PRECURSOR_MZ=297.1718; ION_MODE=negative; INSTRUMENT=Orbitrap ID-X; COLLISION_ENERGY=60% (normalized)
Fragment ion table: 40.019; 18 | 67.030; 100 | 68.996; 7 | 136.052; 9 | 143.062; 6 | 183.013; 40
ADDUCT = [M-H]-
CANDIDATE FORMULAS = C17H30S2 (+0.6 ppm), C17H22N4O (-1.0 ppm), C9H26N6O3S (+1.2 ppm), C9H24ClFN8 (-1.9 ppm), C16H26O5 (+3.5 ppm); 10 CHNOPSFCl formulas within 5 ppm
FORMULA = C17H22N4O
FRAGMENTS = 136.052 C6H6N3O-; 67.030 C3H3N2-; 40.019 C2H2N-
SMILES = C1CN(CCc2ccccc2)CCC1NC(=O)c1ccn[nH]1
